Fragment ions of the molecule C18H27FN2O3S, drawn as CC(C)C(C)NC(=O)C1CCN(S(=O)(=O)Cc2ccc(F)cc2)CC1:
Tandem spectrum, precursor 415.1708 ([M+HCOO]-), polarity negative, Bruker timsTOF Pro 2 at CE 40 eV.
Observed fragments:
64.972 7 HO2S-
173.008 9 C7H6FO2S-
173.013 5
188.018 100 C7H7FNO2S-
197.166 38 C11H21N2O-
369.163 15 C18H26FN2O3S-
